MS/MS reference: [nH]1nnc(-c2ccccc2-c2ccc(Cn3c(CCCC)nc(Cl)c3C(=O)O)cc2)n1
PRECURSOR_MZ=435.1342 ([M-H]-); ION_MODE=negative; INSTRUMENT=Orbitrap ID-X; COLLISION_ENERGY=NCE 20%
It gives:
+++ (above 30% of base peak): 157.0538,391.1430 | ++ (5-30%): 363.1363,435.1326 | + (below 5%): 299.1547
